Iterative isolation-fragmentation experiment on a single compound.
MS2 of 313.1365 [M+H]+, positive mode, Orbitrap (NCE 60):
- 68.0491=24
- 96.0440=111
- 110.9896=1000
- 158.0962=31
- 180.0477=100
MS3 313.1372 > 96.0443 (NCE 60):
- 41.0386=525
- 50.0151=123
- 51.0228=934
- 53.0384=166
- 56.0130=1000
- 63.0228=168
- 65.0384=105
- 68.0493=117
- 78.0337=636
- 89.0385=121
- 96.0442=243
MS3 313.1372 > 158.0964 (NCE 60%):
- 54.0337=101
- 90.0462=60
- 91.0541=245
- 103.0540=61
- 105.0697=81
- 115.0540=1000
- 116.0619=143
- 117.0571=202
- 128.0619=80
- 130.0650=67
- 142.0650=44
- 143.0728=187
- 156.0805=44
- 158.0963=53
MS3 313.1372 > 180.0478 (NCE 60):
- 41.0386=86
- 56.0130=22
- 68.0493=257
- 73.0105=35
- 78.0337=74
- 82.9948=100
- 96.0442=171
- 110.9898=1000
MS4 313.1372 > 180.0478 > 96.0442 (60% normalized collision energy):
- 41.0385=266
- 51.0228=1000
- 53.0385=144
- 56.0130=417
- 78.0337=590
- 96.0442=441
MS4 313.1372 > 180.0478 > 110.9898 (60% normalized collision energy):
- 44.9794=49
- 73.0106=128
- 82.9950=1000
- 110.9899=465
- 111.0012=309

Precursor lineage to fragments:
C18H21N2OS+ -(C13H15NS)-> C5H6NO+
C18H21N2OS+ -(C7H9NOS)-> C11H12N+
C18H21N2OS+ -(C9H11N)-> C9H10NOS+ -(C4H4S)-> C5H6NO+
C18H21N2OS+ -(C9H11N)-> C9H10NOS+ -(C4H7N)-> C5H3OS+
Molecular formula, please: C18H20N2OS. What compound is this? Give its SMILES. O=C(c1ccsc1)N1CCC(N2CCc3ccccc3C2)C1.
